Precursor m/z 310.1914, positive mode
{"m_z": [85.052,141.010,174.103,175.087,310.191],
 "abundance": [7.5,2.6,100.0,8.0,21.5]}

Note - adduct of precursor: [M+H]+
Candidate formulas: C19H23N3O (0.0 ppm), C11H25ClFN7 (-0.9 ppm), C11H27N5O3S (+2.1 ppm), C16H24FN3O2 (-3.7 ppm), C14H23F4N3 (+4.2 ppm); 6 CHNOPSFCl formulas within 5 ppm
Based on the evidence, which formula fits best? C19H23N3O
Name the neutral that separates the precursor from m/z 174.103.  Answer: C9H12O
Anyone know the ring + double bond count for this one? 10
State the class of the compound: Organoheterocyclic compounds > Diazanaphthalenes > Benzodiazines
Resolved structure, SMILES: Cc1nc2ccc(NC(=O)CC3CC4CCC3C4)cc2nc1C
Instrument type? Orbitrap ID-X
Collision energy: NCE 45%
